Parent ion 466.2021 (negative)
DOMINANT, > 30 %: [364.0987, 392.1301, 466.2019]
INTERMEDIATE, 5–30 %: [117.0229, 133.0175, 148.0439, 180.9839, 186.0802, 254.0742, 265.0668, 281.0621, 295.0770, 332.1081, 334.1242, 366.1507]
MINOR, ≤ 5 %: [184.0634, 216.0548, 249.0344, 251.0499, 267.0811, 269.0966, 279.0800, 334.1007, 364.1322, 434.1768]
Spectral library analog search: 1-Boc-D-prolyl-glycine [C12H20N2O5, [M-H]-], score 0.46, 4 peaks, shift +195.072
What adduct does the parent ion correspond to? [M-H]-
Which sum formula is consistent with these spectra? C22H33N3O6S
Main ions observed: 392.1301 C18H22N3O5S-; 366.1507 C17H24N3O4S-; 364.0987 C16H18N3O5S-; 334.1242 C16H20N3O3S-; 148.0439 C5H10NO2S-
SMILES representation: COc1ccc(S(=O)(=O)N2CCCCC2)cc1NC(=O)C1CCCN1C(=O)OC(C)(C)C
Can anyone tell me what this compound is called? tert-butyl 2-{[2-methoxy-5-(piperidine-1-sulfonyl)phenyl]carbamoyl}pyrrolidine-1-carboxylate
Which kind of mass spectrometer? Bruker timsTOF Pro 2
Which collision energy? 20/40/60 eV combined
Collision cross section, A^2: 208.6
